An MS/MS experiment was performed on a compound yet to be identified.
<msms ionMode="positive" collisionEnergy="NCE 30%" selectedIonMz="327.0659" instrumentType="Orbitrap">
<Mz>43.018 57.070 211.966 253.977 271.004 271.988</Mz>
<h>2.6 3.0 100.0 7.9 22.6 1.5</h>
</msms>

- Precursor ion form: [M+H]+
- Monoisotopic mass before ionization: 326.0589
- Composition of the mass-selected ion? C15H17Cl2N2O2+
- Interpreted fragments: 271.004 C11H9Cl2N2O2+, 253.977 C11H6Cl2NO2+, 211.966 C9H4Cl2NO+
- Formula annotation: C15H16Cl2N2O2
- Ring/double-bond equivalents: 8
- Which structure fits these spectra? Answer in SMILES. Cc1onc(-c2c(Cl)cccc2Cl)c1C(=O)NC(C)(C)C
